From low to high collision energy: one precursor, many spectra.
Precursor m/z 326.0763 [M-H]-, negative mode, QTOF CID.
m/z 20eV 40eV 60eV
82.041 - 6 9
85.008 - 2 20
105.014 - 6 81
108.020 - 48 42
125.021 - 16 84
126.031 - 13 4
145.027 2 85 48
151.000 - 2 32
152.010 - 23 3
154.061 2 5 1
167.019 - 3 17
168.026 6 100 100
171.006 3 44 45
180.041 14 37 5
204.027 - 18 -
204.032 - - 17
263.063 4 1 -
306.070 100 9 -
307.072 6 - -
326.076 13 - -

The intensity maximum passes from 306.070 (C14H10F2N3O3-) at low energy to 168.026 (C8H4F2NO-) at high energy.
Product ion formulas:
306.070 C14H10F2N3O3-, 180.041 C7H6N3O3-, 171.006 C8H2F3O-, 168.026 C8H4F2NO-, 167.019 C8H3F2NO-, 152.010 C5H2N3O3-, 151.000 C8HF2O-, 145.027 C7H4F3-
Q: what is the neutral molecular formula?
C14H12F3N3O3
Proposed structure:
Fc1cc(F)c(CC(=O)Nc2cc(C(=O)OCC)n[nH]2)cc1F
